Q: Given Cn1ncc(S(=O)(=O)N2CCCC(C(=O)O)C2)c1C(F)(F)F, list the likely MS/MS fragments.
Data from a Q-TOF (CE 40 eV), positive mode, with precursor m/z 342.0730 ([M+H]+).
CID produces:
strong (>30%): 212.995 [C5H4F3N2O2S+]
medium (5-30%): 68.052 68.993 110.022 110.025
weak (<5%): 83.072 [C5H9N+] 177.040 214.988 242.015 242.025 296.070 [C10H13F3N3O2S+] 296.084
Ion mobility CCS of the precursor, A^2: 160.4
